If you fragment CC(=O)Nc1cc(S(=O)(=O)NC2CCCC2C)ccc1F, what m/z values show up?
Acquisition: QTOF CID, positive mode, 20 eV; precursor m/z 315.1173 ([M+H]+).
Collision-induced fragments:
83.0850 (4%) C6H11+
110.0397 (5%) C6H5FN+
128.0525 (7%)
152.0512 (36%) C8H7FNO+
162.0923 (6%)
170.0623 (2%)
174.0023 (7%) C6H5FNO2S+
216.0136 (100%) C8H7FNO3S+
233.0406 (33%) C8H10FN2O3S+
234.0384 (7%)
315.1170 (6%) C14H20FN2O3S+
